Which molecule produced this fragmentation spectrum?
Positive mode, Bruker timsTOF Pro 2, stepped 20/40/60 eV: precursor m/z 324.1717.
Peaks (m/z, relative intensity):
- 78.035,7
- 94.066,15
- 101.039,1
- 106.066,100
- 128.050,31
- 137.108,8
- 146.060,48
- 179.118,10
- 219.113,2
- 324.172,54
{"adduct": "[M+H]+", "fragments": "146.060 C9H8NO+, 128.050 C9H6N+, 106.066 C7H8N+", "formula": "C19H21N3O2", "groups": "amide; lactam; benzene ring; pyridine", "smiles": "CN(CCc1ccccn1)C(=O)CC1CC(=O)Nc2ccccc21"}
